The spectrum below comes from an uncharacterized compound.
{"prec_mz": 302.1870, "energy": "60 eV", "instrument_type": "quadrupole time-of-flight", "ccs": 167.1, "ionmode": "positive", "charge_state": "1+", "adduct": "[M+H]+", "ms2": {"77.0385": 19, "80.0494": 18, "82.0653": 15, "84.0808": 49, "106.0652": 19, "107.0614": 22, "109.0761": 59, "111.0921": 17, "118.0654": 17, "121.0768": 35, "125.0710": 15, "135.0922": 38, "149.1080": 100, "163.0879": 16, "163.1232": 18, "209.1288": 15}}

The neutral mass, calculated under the [M+H]+ assumption, is 302.1870 - 1.0073 = 301.1797 Da.
Taking C17H23N3O2 from the 15 candidates at 10 ppm (+2.3 ppm error, RDBE 8).
Taking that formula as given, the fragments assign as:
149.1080 C9H13N2+, loss of C8H11NO2
135.0922 C8H11N2+, loss of C9H13NO2
121.0768 C7H9N2+, loss of C10H15NO2
109.0761 C6H9N2+, loss of C11H15NO2
107.0614 C6H7N2+, loss of C11H17NO2
106.0652 C7H8N+, loss of C10H16N2O2
84.0808 C5H10N+, loss of C12H14N2O2; tetrahydropyridinium (piperidine type)
80.0494 C5H6N+, loss of C12H18N2O2
77.0385 C6H5+, loss of C11H19N3O2; phenyl
Fragmentation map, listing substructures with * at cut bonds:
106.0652 *C(*)Nc1ccccc1
84.0808 *C1CCCN(*)C1
80.0494 *C1CCCN(*)C1
77.0385 *c1ccccc1
Verdict: O=C1CC(C(=O)N2CCCC(Nc3ccccc3)C2)CCN1 (formula C17H23N3O2).
